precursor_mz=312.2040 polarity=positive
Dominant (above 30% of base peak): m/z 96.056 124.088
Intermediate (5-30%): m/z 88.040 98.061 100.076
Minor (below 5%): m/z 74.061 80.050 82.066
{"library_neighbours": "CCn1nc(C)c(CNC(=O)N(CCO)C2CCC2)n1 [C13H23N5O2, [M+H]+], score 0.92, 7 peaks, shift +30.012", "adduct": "[M+H]+", "formula": "C14H25N5O3", "rdbe": "5", "smiles": "CCOCC1CN(C(=O)NCc2nn(CC)nc2C)CCO1", "instrument": "Bruker timsTOF Pro 2", "collision_energy": "60 eV"}
